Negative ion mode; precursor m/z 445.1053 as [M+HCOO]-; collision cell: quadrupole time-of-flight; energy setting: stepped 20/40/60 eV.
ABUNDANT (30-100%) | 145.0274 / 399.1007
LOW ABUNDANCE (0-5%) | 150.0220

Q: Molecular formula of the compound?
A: C18H19F3N2O3S
Q: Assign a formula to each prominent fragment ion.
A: 399.1007 C18H18F3N2O3S-, 145.0274 C7H4F3-
Q: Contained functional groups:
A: aniline nitrogen, sulfonamide, benzene ring, morpholine, trifluoromethyl
Q: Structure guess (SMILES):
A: O=S(=O)(c1cccc(NCc2ccccc2C(F)(F)F)c1)N1CCOCC1
